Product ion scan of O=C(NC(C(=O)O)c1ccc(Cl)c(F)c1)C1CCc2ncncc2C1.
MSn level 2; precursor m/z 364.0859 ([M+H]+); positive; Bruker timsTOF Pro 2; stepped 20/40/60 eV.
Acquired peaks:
Ion m/z & relative abundance \\
77.0395 & 5 \\
79.0550 & 8 \\
106.0658 & 15 \\
118.0530 & 6 \\
119.0607 & 2 \\
131.0610 & 16 \\
133.0765 & 100 \\
143.0062 & 4 \\
158.0175 & 6 \\
161.0715 & 11 \\
178.0983 & 2 \\
179.0823 & 9 \\
364.0867 & 82 \\
CCS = 184.8
